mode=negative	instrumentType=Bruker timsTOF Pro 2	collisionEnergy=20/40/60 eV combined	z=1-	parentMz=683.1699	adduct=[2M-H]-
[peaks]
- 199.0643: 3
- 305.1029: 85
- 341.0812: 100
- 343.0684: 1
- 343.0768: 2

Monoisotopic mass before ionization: 342.0884. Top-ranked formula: C17H15ClN4O2. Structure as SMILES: Cc1nc(-c2cccc(NC(=O)Cc3ccc(O)cc3Cl)c2)n[nH]1.
